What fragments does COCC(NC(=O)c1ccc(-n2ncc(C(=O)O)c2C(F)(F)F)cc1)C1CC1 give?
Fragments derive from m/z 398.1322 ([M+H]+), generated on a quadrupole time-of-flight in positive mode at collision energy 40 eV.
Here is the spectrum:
ABUNDANT [30-100%]: 283.034 [C12H6F3N2O3+]. LESS ABUNDANT [5-30%]: 255.038 [C11H6F3N2O2+]	282.050 [C12H7F3N3O2+]	300.060 [C12H9F3N3O3+]. LOW ABUNDANCE [0-5%]: 217.041	257.054 [C11H8F3N2O2+]	366.107 [C17H15F3N3O3+].
